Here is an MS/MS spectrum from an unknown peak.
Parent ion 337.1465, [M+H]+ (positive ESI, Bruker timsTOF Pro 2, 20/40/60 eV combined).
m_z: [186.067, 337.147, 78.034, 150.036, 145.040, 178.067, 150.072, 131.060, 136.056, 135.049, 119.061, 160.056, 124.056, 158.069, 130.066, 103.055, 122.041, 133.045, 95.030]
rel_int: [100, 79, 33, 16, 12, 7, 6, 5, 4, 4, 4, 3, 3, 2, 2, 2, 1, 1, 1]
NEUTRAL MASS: 336.1386
PRECURSOR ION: C19H18FN4O+
FRAGMENTS: 186.067 C10H8N3O+, 178.067 C10H9FNO+, 150.036 C8H5FNO+, 145.040 C8H5N2O+, 78.034 C5H4N+
FORMULA: C19H17FN4O
RDBE: 13
GROUPS: amide, benzene ring, pyridine, pyrazole, aryl fluoride
SMILES: Cc1c(C(=O)N2CCCc3cccc(F)c32)cnn1-c1ccccn1
